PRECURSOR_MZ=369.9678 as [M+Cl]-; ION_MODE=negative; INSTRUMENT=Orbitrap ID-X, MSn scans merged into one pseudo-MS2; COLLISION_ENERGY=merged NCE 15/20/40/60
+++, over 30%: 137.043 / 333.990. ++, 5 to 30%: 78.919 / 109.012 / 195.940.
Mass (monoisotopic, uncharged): 334.9979. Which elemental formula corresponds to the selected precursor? C15H14BrClNOS-. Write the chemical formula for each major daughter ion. 333.990 C15H13BrNOS-, 195.940 C7H3BrNO-, 137.043 C8H9S-, 109.012 C6H5S-, 78.919 Br-. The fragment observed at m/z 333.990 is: C15H13BrNOS-. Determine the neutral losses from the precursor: ClH (hydrogen chloride) to 333.990. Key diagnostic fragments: 78.919 = bromide. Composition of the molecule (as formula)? C15H14BrNOS. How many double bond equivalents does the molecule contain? 9. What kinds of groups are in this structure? amide, benzene ring, thiophene, aryl bromide. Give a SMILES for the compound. O=C(Nc1ccc(Br)cc1)c1cc2c(s1)CCCC2.
